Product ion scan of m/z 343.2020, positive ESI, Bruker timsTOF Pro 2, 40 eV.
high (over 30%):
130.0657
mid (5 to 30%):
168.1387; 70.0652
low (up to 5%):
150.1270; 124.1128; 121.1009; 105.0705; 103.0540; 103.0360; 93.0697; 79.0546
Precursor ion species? [M+H]+. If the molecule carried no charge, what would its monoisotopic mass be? 342.1943. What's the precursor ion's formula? C20H27N2O3+. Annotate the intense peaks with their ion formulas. 168.1387 C10H18NO+; 130.0657 C9H8N+; 70.0652 C4H8N+. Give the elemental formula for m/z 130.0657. C9H8N+. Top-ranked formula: C20H26N2O3. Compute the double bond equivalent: 9. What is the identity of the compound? 1-[2-(4-hydroxy-4-methyloxan-3-yl)pyrrolidin-1-yl]-2-(1H-indol-3-yl)ethan-1-one. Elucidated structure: CC1(O)CCOCC1C1CCCN1C(=O)Cc1c[nH]c2ccccc12.
